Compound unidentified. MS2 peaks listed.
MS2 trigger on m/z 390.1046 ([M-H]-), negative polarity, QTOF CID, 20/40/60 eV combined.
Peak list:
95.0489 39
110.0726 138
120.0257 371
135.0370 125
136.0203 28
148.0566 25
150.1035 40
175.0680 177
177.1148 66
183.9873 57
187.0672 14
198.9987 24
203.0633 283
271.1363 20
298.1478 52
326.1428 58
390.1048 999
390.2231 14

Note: [M-H]- assumed; M = 390.1046 + 1.0073 = 391.1119 Da.
Of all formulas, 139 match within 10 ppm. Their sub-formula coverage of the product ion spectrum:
C18H22N3O3PS -0.2 ppm, 100%
C19H22ClN3O2S -0.6 ppm, 97%
C17H18FN5O3S +1.1 ppm, 100%
C14H19F2N5O4S -1.8 ppm, 100%
C17H18FN5O3S and C18H22N3O3PS tie on the fragments. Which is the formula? C17H18FN5O3S (+1.1 ppm, RDBE 11).
Main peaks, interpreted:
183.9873 C7H3FNO2S-, loss of C10H14N4O
177.1148 C9H13N4-, loss of C8H4FNO3S
150.1035 C8H12N3-, loss of C9H5FN2O3S
120.0257 C7H3FN-, loss of C10H14N4O3S
110.0726 C5H8N3-, loss of C12H9FN2O3S
Substructures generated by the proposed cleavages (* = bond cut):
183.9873 *S(=O)(=O)c1cccc(F)c1C#N
150.1035 *CCCN(*)c1cc(C)nn1C
120.0257 *c1cccc(F)c1C#N
110.0726 *N(*)c1cc(C)nn1C
It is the C17H18FN5O3S compound drawn as Cc1cc(N2CCCC(NS(=O)(=O)c3cccc(F)c3C#N)C2=O)n(C)n1.
